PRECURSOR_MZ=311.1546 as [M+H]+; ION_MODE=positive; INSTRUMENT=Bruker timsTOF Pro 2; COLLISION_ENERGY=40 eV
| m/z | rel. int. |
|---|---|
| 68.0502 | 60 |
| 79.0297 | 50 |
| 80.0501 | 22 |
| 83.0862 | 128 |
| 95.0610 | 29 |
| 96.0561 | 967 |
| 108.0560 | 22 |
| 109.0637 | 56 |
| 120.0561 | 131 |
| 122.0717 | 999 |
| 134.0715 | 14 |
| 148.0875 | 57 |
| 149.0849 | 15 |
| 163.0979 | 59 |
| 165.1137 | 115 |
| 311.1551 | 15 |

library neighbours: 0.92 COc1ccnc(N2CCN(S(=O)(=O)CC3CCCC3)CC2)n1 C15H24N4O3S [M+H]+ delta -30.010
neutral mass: 310.1463
formula: C14H22N4O2S
fragments: 122.0717 C6H8N3+; 120.0561 C6H6N3+; 96.0561 C4H6N3+
groups: sulfonamide, piperazine, pyrimidine
smiles: O=S(=O)(CC1CCCC1)N1CCN(c2ncccn2)CC1
name: 2-(4-cyclopentylmethanesulfonylpiperazin-1-yl)pyrimidine
